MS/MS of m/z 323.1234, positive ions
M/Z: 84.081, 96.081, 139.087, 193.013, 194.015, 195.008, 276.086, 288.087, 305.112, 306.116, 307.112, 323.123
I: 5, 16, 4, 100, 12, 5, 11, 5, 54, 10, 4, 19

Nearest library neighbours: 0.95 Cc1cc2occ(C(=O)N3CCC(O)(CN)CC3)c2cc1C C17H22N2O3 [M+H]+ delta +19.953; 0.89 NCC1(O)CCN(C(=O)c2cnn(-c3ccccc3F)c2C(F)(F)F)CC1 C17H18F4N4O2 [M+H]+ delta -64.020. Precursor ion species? [M+H]+. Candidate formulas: C11H22F4N2S2 (+0.2 ppm), C16H19FN2O2S (+3.1 ppm), C11H14N8O4 (+7.2 ppm); 61 CHNOPSFCl formulas within 10 ppm. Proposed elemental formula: C16H19FN2O2S. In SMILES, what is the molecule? c1c(F)ccc2c(C)c(C(=O)N3CCC(O)(CN)CC3)sc12. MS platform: Bruker timsTOF Pro 2. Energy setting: 20 eV. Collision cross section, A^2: 173.4.
